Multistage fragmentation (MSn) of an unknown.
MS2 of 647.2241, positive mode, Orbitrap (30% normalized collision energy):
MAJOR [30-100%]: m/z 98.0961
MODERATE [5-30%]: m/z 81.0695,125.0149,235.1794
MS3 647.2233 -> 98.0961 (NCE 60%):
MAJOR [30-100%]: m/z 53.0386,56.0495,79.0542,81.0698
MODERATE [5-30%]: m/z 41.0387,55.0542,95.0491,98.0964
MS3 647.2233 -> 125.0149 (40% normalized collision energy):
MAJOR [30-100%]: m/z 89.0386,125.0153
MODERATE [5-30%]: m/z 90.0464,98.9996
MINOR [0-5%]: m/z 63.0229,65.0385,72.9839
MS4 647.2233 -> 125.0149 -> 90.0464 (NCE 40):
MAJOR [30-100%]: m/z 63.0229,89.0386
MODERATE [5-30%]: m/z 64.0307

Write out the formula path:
C30H40ClN6O4S2+ -(C24H28ClN5O4S2)-> C6H12N+
C30H40ClN6O4S2+ -(C23H34N6O4S2)-> C7H6Cl+ -(Cl)-> C7H6+
{"adduct": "[M+H]+", "formula": "C30H39ClN6O4S2", "smiles": "CNc1nccc(CN(C2CCC(N)CC2)S(=O)(=O)c2ccc(S(=O)(=O)N(Cc3ccc(Cl)cc3)C3CCCC3)cc2)n1", "name": "Deltasonamide 2"}
